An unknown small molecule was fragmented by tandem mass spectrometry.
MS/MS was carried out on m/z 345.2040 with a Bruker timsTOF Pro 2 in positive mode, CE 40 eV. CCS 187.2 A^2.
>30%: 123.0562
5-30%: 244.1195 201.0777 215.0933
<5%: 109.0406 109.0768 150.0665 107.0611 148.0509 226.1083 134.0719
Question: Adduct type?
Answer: [M+H]+
Question: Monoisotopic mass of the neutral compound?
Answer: 344.1961
Question: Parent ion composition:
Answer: C17H25N6O2+
Question: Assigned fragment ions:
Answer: 244.1195 C12H14N5O+, 201.0777 C10H9N4O+, 123.0562 C6H7N2O+
Question: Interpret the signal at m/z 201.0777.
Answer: C10H9N4O+
Question: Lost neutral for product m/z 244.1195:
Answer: C5H11NO
Question: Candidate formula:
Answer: C17H24N6O2
Question: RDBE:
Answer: 9
Question: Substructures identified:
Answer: amide; methoxy; tertiary amine; pyrrolidine; pyrazole
Question: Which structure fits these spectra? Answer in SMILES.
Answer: COC1CCN(Cc2cn(C)nc2C(=O)N2CCc3[nH]ncc3C2)C1
